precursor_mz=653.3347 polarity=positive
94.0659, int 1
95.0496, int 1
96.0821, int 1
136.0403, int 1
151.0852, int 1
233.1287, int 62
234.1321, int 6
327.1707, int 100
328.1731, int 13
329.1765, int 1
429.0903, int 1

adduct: [2M+H]+
formula: C19H22N2O3
fragments: 327.1707 C19H23N2O3+, 233.1287 C13H17N2O2+
groups: amide, secondary amine, benzene ring, pyrrolidine, furan
smiles: O=C(c1occc1COc1ccccc1)N1CCC2(CCNC2)C1
instrument: Bruker timsTOF Pro 2
collision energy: 20/40/60 eV combined
ccs: 231.9
